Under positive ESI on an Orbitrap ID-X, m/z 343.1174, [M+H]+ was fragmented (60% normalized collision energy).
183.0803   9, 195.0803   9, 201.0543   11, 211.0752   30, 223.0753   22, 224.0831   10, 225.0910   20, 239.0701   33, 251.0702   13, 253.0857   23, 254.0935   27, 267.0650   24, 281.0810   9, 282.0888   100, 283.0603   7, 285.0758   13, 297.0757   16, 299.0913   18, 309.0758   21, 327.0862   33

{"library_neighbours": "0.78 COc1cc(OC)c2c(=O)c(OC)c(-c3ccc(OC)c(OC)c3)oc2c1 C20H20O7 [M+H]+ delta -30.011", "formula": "C19H18O6", "fragments": "327.0862 C18H15O6+; 282.0888 C17H14O4+; 267.0650 C16H11O4+; 254.0935 C16H14O3+; 253.0857 C16H13O3+", "class": "Flavonoids", "np_class": "Shikimates and Phenylpropanoids > Flavonoids > Flavonols", "groups": "methoxy; benzene ring", "name": "Tetramethylkaempferol", "smiles": "c1cc(OC)ccc1-c1oc2cc(OC)cc(OC)c2c(=O)c1OC", "main_family": "Zingiberaceae"}
